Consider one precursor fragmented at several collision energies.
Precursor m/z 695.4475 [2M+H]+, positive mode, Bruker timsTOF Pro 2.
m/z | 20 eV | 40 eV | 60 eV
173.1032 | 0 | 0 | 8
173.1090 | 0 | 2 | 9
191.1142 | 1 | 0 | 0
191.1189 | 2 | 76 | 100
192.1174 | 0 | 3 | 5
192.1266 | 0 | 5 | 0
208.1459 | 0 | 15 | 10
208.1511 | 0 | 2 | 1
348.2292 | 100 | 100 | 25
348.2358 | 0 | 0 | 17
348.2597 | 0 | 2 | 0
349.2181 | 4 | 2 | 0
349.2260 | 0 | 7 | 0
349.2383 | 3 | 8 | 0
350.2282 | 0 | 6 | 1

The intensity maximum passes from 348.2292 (C19H30N3O3+) at low energy to 191.1189 (C11H15N2O+) at high energy.
fragments	348.2292 C19H30N3O3+; 208.1459 C11H18N3O+; 191.1189 C11H15N2O+
formula	C19H29N3O3
smiles	C1CC(NC(=O)c2cn(C)nc2C2CCCCC2)CC2(CCOC2)O1
